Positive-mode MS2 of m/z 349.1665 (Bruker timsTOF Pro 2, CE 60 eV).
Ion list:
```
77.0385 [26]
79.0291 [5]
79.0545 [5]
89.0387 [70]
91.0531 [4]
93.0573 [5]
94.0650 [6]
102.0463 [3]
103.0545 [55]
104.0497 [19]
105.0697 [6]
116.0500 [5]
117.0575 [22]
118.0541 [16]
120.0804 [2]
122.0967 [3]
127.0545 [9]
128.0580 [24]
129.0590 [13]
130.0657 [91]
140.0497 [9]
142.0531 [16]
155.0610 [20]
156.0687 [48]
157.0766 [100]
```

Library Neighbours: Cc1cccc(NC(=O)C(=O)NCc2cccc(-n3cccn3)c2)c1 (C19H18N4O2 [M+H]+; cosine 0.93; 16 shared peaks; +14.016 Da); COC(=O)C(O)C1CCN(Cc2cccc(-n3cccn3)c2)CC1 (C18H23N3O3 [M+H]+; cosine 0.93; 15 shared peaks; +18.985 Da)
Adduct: [M+H]+
Formula: C20H20N4O2
Smiles: CCc1cccc(NC(=O)C(=O)NCc2cccc(-n3cccn3)c2)c1
